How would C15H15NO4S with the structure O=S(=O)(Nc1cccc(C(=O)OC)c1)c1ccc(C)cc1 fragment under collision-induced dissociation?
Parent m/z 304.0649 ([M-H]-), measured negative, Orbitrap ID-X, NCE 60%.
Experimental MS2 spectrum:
<peaks>
63.9621/16%
91.0424/23%
107.0500/23%
135.0323/57%
149.0476/28%
150.0557/100%
155.0168/51%
180.0813/30%
181.0895/19%
</peaks>
